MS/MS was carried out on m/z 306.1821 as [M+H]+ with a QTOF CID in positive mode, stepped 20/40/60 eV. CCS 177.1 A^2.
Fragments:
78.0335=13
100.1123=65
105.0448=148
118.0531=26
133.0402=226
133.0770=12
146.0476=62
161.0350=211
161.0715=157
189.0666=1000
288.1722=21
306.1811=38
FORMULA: C16H23N3O3
SMILES: CCC(O)CN(CC)C(=O)c1ccc2c(c1)[nH]c(=O)n2CC
NAME: N,1-diethyl-N-(2-hydroxybutyl)-2-oxo-2,3-dihydro-1H-1,3-benzodiazole-5-carboxamide
